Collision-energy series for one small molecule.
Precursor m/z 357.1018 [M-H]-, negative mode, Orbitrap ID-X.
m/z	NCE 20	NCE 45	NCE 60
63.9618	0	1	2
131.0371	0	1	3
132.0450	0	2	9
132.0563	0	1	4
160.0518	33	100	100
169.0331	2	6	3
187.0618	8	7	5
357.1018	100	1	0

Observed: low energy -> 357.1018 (C17H17N4O3S-) base peak; high energy -> 160.0518 (C8H6N3O-) base peak.
{"fragments": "160.0518 C8H6N3O-", "formula": "C17H18N4O3S", "smiles": "CCc1ccccc1S(=O)(=O)N1CCc2nc3cc[nH]n3c(=O)c2C1"}
